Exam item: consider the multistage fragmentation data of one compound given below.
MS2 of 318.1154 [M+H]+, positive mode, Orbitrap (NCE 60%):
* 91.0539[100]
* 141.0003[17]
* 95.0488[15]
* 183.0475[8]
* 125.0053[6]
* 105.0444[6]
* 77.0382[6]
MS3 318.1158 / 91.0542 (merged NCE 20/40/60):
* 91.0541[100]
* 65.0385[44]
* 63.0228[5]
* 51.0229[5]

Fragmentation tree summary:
C17H20NO3S+, minus C10H13NO3S gives C7H7+
formula: C17H19NO3S
smiles: O=C(CCCS(=O)(=O)c1ccccc1)NCc1ccccc1
